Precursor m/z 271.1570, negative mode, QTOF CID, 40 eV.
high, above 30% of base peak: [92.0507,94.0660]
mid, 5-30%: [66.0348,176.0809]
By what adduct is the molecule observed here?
[M-H]-
Exact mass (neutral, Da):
272.1637
Possible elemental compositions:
C15H20N4O (+2.1 ppm), C12H21FN4O2 (-2.1 ppm), C13H25N2O2P (-4.0 ppm), C14H25ClN2O (-4.6 ppm), C10H20F4N4 (+6.9 ppm); 10 CHNOPSFCl formulas within 10 ppm
What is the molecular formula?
C15H20N4O
Substructure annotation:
amide; nitrile; pyrimidine
Structure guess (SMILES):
c1nc(C(C)(C)C)ncc1NC(=O)C1(C#N)CCCC1
